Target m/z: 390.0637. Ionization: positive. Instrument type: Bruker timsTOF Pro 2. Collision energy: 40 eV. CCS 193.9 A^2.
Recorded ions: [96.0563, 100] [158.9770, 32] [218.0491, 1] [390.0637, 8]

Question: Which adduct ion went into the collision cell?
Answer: [M+H]+
Question: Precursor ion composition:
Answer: C16H14Cl2N7O+
Question: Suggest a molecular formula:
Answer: C16H13Cl2N7O
Question: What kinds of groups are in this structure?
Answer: benzene ring, pyrazole, pyrimidine, aryl chloride
Question: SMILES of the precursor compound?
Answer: Cn1ncnc1Cn1cnc2c(cnn2Cc2ccc(Cl)cc2Cl)c1=O
